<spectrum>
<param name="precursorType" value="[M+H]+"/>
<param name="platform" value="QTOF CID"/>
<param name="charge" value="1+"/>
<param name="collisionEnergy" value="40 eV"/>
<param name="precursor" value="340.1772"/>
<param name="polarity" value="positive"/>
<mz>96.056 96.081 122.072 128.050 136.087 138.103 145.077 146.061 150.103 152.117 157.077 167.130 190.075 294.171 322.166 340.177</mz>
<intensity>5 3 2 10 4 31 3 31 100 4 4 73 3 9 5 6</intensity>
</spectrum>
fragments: 322.166 C18H20N5O+, 294.171 C17H20N5+, 167.130 C8H15N4+, 150.103 C8H12N3+, 146.061 C9H8NO+, 138.103 C7H12N3+, 128.050 C9H6N+, 96.056 C4H6N3+
neutral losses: H2O (water) to 322.166
formula: C18H21N5O2
groups: amide; lactam; benzene ring
name: 2-oxo-N-({5H,6H,7H,8H,9H-[1,2,4]triazolo[4,3-a]azepin-3-yl}methyl)-1,2,3,4-tetrahydroquinoline-4-carboxamide
smiles: C(=O)(NCc1nnc2n1CCCCC2)C1CC(=O)Nc2ccccc21
